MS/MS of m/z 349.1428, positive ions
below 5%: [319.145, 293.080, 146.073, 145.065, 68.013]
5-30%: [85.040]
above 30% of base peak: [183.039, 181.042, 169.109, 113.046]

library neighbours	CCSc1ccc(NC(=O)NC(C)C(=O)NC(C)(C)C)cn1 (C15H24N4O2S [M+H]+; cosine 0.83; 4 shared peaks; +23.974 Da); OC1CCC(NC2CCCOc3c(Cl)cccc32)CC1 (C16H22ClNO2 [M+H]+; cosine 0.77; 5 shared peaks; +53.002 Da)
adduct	[M+H]+
candidate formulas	C17H21ClN4O2 (+0.6 ppm), C14H21F5O4 (-1.4 ppm), C16H29O2PS2 (+2.5 ppm), C10H18ClFN10O (+5.1 ppm); 82 CHNOPSFCl formulas within 10 ppm
formula	C17H21ClN4O2
precursor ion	C17H22ClN4O2+
fragments	181.042 C10H10ClO+, 169.109 C7H13N4O+, 113.046 C3H5N4O+
groups	amide; benzene ring; aryl chloride
smiles	CC(C)(C)n1cc(C(=O)NC2CCCOc3c(Cl)cccc32)nn1
instrument	Bruker timsTOF Pro 2
collision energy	20 eV
ccs	186.0
